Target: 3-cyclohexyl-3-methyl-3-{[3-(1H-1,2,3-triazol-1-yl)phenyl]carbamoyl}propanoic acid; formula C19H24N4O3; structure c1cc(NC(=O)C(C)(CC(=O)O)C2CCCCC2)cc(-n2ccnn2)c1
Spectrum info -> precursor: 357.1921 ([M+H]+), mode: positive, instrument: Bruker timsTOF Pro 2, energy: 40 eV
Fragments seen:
81.0712  14 C6H9+
92.0505  11 C6H6N+
107.0865  15 C8H11+
109.1021  100 C8H13+
116.0504  25
123.1176  7 C9H15+
131.0613  11
133.0769  42
133.1006  8 C10H13+
159.0561  39
160.0752  69 C10H10NO+
161.0824  57 C8H9N4+
175.0875  11
187.0622  24 C9H7N4O+
201.0777  21
203.0937  8
241.0729  11 C12H9N4O2+
283.1817  26
311.1880  10 C18H23N4O+
339.1835  25 C19H23N4O2+
